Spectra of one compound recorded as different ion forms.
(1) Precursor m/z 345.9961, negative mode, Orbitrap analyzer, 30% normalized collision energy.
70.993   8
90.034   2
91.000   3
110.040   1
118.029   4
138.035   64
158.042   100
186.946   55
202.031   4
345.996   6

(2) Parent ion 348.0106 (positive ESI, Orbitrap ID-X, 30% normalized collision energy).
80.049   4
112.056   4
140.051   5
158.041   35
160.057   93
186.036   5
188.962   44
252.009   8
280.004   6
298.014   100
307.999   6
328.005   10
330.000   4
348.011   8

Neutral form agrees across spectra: 347.0034 from 345.9961 as [M-H]-; 347.0033 from 348.0106 as [M+H]+.
Formula	C13H9Cl2F2N3O2
Fragments	from the [M-H]- precursor, 186.946 C6HCl2N2O-, 118.029 C7H4NO-
Smiles	O=C(Nc1ncc(Cl)cc1Cl)c1oc(C2CC2)nc1C(F)F
